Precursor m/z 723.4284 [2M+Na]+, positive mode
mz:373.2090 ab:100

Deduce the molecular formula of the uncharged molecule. C19H30N2O4
Which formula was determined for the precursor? C38H60N4NaO8+
What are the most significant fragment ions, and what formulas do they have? 373.2090 C19H30N2NaO4+
Instrument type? Bruker timsTOF Pro 2
Energy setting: stepped 20/40/60 eV
CCS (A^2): 266.8
